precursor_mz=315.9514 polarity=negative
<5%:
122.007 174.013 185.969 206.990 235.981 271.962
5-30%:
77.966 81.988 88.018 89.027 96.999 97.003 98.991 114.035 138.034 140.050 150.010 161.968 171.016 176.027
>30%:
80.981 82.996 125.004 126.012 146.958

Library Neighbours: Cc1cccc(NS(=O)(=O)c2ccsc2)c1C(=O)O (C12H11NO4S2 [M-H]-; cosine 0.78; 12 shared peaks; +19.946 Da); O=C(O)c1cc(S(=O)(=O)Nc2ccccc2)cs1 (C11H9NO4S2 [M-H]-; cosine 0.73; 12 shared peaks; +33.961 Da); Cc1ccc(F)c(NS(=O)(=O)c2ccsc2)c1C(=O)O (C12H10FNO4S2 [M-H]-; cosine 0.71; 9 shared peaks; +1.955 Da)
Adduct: [M-H]-
Neutral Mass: 316.9583
Formula: C11H8ClNO4S2
Fragments: 146.958 C4H3O2S2-; 126.012 C6H5ClN-; 88.018 C6H2N-; 82.996 C4H3S-; 80.981 C4HS-
Smiles: c1(NS(=O)(=O)c2ccsc2)cccc(Cl)c1C(=O)O
Name: 2-chloro-6-(thiophene-3-sulfonamido)benzoic acid
Instrument: Bruker timsTOF Pro 2
Collision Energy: 60 eV
Ccs: 159.7
